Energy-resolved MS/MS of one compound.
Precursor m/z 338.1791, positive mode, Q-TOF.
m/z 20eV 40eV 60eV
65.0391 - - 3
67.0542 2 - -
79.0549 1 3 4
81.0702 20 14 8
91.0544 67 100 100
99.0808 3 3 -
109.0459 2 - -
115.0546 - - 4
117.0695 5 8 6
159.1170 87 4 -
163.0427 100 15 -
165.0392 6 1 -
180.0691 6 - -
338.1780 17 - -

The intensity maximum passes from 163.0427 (C6H11O3S+) at low energy to 91.0544 (C7H7+) at high energy.
What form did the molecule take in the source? [M+H]+. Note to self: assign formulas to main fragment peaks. 163.0427 C6H11O3S+, 159.1170 C12H15+, 91.0544 C7H7+, 81.0702 C6H9+. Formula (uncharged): C18H27NO3S. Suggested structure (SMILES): O=S(=O)(CC1CCOCC1)NC1CCCC1Cc1ccccc1.
